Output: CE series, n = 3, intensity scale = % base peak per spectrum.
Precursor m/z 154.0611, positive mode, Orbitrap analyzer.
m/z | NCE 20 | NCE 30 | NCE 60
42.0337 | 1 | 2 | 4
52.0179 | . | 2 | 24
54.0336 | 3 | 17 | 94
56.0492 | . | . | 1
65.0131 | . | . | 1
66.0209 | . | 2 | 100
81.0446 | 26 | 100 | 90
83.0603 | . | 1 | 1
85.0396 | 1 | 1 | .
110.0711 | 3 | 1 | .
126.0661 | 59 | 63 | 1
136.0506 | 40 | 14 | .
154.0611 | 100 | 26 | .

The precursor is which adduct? [M+H]+. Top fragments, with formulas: 136.0506 C6H6N3O+; 126.0661 C5H8N3O+; 81.0446 C4H5N2+. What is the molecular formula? C6H7N3O2. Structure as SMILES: CNc1cnc(C(=O)O)cn1.
